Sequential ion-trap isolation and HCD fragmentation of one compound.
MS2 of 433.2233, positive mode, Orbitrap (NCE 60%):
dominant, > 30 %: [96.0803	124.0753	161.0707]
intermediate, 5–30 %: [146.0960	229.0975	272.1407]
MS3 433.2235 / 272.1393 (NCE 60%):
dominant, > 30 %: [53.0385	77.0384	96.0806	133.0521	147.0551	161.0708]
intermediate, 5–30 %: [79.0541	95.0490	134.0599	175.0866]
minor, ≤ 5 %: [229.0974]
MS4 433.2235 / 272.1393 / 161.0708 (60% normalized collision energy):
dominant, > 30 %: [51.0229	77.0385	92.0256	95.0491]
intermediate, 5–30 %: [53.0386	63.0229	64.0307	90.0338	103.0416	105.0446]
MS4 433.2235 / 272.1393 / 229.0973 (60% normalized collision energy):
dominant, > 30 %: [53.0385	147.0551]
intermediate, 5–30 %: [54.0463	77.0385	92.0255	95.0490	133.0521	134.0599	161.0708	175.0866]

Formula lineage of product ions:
C25H29N4O3+, minus C10H11NO gives C15H18N3O2+, minus C6H9NO gives C9H9N2O+
C25H29N4O3+, minus C10H11NO gives C15H18N3O2+, minus C2H5N gives C13H13N2O2+
Question: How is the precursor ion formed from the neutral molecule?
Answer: [M+H]+
Question: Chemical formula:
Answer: C25H28N4O3
Question: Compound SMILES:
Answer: COc1ccc(-c2noc(C3CCN(CC(=O)Nc4ccc5c(c4)CCC5)CC3)n2)cc1
